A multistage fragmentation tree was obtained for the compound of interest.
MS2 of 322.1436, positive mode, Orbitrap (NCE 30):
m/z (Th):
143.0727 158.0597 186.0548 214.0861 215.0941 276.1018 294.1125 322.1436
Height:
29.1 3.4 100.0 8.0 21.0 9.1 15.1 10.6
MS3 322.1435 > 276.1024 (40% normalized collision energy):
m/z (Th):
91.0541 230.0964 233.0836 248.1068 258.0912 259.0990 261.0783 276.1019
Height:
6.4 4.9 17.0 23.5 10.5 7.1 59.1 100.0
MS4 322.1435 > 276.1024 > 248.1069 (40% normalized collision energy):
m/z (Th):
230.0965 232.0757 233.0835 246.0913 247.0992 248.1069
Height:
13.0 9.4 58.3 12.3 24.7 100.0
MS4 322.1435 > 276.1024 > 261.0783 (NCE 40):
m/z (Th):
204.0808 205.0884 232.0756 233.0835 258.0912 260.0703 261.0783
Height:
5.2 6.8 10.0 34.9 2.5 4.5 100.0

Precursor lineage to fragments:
C20H20NO3+ -(C2H6O)-> C18H14NO2+ -(CO)-> C17H14NO+
C20H20NO3+ -(C2H6O)-> C18H14NO2+ -(CH3)-> C17H11NO2+
{"adduct": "[M+H]+", "formula": "C20H19NO3", "smiles": "CCOC(=O)c1cc2ccccc2nc1COc1ccccc1C", "name": "ethyl 2-[(2-methylphenoxy)methyl]quinoline-3-carboxylate"}
